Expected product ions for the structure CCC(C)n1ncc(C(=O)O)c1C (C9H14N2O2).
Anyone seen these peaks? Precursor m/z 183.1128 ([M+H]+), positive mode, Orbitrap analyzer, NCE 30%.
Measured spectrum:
41.038(3) 57.070(28) 83.060(26) 97.076(3)
109.039(7) 127.050(100) 141.066(3) 183.113(14)
